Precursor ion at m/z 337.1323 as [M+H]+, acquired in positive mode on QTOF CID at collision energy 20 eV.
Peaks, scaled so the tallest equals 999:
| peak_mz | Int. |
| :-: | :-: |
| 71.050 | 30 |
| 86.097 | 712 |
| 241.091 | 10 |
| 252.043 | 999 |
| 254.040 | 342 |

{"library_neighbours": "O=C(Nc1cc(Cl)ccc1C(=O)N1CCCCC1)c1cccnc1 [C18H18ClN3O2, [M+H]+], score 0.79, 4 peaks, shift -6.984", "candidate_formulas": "C10H21ClN8OS (+0.8 ppm), C17H21ClN2O3 (+2.8 ppm), C15H23ClF2N2S (+3.5 ppm), C13H19F3N4OS (+5.5 ppm), C11H19F2N6O2P (-7.4 ppm); 66 CHNOPSFCl formulas within 10 ppm", "formula": "C17H21ClN2O3", "smiles": "O=C(Nc1cc(Cl)ccc1C(=O)N1CCCCC1)C1CCCO1"}
